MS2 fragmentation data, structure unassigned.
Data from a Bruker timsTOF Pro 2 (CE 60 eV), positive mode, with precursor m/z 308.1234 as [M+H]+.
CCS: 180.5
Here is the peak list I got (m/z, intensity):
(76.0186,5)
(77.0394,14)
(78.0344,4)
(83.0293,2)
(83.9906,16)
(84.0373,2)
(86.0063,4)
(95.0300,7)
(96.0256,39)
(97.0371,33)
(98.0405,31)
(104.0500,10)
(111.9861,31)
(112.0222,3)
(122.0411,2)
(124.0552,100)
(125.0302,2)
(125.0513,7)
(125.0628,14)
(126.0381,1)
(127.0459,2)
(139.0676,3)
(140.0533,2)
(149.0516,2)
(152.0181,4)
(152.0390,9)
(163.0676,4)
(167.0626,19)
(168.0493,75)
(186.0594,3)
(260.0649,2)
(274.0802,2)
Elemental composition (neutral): C15H18FN3OS. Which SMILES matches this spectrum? n1c(C(=O)NC(C)c2cncc(F)c2)csc1C(C)(C)C.
